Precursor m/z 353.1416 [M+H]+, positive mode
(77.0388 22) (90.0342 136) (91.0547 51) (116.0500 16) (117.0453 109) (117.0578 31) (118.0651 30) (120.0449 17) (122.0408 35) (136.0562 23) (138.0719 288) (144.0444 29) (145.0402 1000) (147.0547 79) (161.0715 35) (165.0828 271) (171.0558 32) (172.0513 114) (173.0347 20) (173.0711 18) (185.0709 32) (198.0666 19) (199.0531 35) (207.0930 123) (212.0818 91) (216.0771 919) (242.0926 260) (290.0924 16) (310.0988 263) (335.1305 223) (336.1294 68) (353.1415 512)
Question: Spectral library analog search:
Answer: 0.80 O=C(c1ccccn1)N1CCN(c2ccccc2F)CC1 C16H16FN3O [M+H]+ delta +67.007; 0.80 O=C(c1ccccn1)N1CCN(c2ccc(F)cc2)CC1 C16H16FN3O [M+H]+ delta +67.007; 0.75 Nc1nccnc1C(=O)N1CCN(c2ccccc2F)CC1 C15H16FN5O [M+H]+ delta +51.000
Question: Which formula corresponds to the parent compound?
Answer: C19H17FN4O2
Question: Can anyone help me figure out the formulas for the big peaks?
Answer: 335.1305 C19H16FN4O+, 310.0988 C17H13FN3O2+, 242.0926 C13H12N3O2+, 216.0771 C11H10N3O2+, 165.0828 C9H10FN2+, 145.0402 C8H5N2O+, 138.0719 C8H9FN+, 90.0342 C6H4N+
Question: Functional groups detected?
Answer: amide; aniline nitrogen; benzene ring; piperazine; pyrimidine; aryl fluoride
Question: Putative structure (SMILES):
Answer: O=C(c1nc2ccccc2c(=O)[nH]1)N1CCN(c2ccccc2F)CC1
Question: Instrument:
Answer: Bruker timsTOF Pro 2
Question: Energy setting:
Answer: stepped 20/40/60 eV
Question: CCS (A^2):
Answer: 185.2
